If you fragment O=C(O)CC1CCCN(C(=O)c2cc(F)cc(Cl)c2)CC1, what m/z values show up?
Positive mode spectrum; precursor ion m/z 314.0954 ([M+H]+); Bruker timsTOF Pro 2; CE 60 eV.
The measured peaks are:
m/z (Th)|Relative
74.0156|0.02
108.9843|0.15
128.9907|1.00
156.9899|0.47
CCS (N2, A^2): 169.8
